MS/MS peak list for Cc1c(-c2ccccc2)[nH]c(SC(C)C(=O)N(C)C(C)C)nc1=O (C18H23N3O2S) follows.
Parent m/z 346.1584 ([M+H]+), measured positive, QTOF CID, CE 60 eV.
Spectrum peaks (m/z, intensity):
(245.074) 7 [C13H13N2OS+] / (202.032) 9 [C11H8NOS+] / (187.090) 7 / (186.092) 13 / (185.071) 8 [C11H9N2O+] / (160.076) 7 / (158.097) 6 / (143.086) 9 / (130.066) 6 / (128.063) 15 / (117.071) 100 / (115.055) 64 / (105.034) 21 / (104.050) 7 / (100.113) 14 [C6H14N+] / (91.055) 22 / (86.006) 13 [C3H4NS+] / (85.970) 16 / (72.081) 17 [C4H10N+] / (70.029) 17
CCS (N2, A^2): 182.3
